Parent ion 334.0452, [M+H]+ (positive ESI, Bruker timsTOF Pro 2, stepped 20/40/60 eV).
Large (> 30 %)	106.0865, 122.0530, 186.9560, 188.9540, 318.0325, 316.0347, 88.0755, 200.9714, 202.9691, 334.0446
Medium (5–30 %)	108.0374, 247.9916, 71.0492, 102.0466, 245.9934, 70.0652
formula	C13H17BrFNO3
groups	amide, alcohol, benzene ring, aryl fluoride, aryl bromide
smiles	CC(CO)(CO)NC(=O)CCc1ccc(Br)cc1F
